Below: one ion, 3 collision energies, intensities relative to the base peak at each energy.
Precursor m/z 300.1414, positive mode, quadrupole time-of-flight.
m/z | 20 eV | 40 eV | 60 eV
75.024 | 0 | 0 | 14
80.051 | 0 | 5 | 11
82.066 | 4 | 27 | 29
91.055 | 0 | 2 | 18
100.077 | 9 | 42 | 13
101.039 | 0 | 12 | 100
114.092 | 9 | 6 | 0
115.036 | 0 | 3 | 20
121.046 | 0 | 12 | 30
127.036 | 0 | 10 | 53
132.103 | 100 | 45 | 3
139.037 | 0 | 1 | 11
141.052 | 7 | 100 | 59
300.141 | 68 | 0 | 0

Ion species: [M+H]+
What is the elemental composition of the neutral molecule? C15H19F2NO3
Tentative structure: COC1CC(CO)N(C(=O)CCc2cccc(F)c2F)C1
